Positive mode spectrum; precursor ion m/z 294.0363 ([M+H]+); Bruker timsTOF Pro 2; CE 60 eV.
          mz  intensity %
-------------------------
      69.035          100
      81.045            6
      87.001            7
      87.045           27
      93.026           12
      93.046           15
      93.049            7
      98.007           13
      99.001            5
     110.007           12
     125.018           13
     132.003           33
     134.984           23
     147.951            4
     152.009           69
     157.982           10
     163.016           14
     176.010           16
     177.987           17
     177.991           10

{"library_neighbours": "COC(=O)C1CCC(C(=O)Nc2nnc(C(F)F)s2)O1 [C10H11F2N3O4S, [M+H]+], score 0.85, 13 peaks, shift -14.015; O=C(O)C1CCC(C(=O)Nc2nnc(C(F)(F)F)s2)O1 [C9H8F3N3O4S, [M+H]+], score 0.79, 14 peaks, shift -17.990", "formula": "C9H9F2N3O4S", "smiles": "O=C(O)C1CCC(C(=O)Nc2nnc(C(F)F)s2)O1"}
